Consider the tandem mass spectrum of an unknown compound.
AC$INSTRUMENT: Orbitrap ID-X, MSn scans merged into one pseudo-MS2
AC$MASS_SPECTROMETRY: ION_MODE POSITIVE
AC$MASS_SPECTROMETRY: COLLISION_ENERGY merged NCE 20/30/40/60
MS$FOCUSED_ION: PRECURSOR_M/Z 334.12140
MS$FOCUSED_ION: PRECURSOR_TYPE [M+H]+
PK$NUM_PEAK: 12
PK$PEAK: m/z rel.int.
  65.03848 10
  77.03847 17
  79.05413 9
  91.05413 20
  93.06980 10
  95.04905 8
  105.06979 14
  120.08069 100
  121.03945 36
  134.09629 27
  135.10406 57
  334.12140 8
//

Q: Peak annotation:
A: 135.10406 C9H13N+, 134.09629 C9H12N+, 121.03945 C6H5N2O+, 120.08069 C8H10N+, 105.06979 C8H9+, 93.06980 C7H9+, 91.05413 C7H7+, 77.03847 C6H5+
Q: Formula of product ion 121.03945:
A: C6H5N2O+
Q: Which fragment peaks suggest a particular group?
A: 77.03847 = phenyl
Q: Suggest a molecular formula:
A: C16H19N3O3S
Q: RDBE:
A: 9
Q: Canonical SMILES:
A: Cc1ccc(C)c(N(CC(=O)Nc2cccnc2)S(C)(=O)=O)c1
Q: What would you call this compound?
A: 2-[2,5-dimethyl(methylsulfonyl)anilino]-N-(3-pyridinyl)acetamide
